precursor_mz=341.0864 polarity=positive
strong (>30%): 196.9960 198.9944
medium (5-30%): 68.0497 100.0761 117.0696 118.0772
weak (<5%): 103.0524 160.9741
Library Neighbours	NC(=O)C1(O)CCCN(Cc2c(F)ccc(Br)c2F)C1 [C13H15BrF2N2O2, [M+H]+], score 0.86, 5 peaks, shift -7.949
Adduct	[M+H]+
Formula	C15H21BrN2O2
Precursor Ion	C15H22BrN2O2+
Fragments	196.9960 C9H10Br+, 100.0761 C5H10NO+, 68.0497 C4H6N+
Smiles	COC1CNC(C(=O)NCc2c(C)cc(Br)cc2C)C1
Instrument	Bruker timsTOF Pro 2
Collision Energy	40 eV
Ccs	177.3
